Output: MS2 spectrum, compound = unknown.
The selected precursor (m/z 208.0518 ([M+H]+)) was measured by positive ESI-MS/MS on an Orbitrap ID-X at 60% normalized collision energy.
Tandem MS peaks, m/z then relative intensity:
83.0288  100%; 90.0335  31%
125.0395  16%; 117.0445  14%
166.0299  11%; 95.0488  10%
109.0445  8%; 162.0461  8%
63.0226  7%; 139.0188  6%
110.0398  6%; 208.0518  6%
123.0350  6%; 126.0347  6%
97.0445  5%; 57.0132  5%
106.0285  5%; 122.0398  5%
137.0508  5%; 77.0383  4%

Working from [M+H]+: M = 208.0518 - 1.0073 = 207.0445 Da.
Only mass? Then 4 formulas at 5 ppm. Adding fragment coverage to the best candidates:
C9H6FN3O2 +0.6 ppm, 100%
C10H10NO2P -1.9 ppm, 25%
C11H10ClNO -2.7 ppm, 22%
C6H7F2N3O3 -4.9 ppm, 67%
Discriminating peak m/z 162.0461: C9H6FN3O2 explains as C8H5FN3+; C6H7F2N3O3 has no candidate.
Assigned: C9H6FN3O2; ppm error +0.6; rings + double bonds 8.
Product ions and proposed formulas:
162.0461 C8H5FN3+, loss of formic acid (or H2O + CO) (CH2O2)
139.0188 C7H4FO2+, loss of C2H3N3
125.0395 C7H6FO+, loss of C2HN3O
109.0445 C7H6F+, loss of C2HN3O2; fluorobenzyl
95.0488 C6H7O+, loss of C3FN3O
This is 3-fluoro-4-(1H-1,2,4-triazol-1-yl)benzoic acid (C9H6FN3O2): O=C(O)c1ccc(-n2cncn2)c(F)c1
